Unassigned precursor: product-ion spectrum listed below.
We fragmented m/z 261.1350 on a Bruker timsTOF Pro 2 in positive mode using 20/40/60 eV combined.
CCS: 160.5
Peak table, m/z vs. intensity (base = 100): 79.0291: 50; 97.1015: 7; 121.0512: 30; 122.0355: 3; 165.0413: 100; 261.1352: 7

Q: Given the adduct [M+H]+, what is the neutral mass? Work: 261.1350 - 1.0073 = 260.1277 Da.
11 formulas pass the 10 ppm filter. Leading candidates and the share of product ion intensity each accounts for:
C13H16N4O2 +1.5 ppm, 100%
C10H17FN4O3 -2.9 ppm, 84%
C8H17ClN8 +4.8 ppm, 84%
C11H21N2O3P -4.8 ppm, 100%
Equal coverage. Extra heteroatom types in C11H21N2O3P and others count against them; C13H16N4O2 stands (+1.5 ppm, RDBE 8).
Peak-by-peak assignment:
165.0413 C6H5N4O2+, loss of C7H12
121.0512 C5H5N4+, loss of C8H12O2
97.1015 C7H13+, loss of C6H4N4O2
79.0291 C4H3N2+, loss of C9H14N2O2
Structural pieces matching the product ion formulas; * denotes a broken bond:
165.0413 *n1c(-c2ncccn2)noc1=O
97.1015 *CC1CCCCC1
79.0291 *c1ncccn1
Match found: C13H16N4O2 / O=c1onc(-c2ncccn2)n1CC1CCCCC1
